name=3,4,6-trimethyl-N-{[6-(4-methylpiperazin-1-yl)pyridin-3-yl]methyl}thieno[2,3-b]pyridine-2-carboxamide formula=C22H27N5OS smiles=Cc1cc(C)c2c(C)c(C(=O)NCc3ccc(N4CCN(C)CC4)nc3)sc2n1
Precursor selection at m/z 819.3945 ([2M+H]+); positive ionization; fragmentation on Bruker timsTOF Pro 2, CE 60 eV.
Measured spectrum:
* 178.134[13] C10H16N3+
* 190.134[100] C11H16N3+
* 353.144[96] C19H21N4OS+
* 410.202[99] C22H28N5OS+
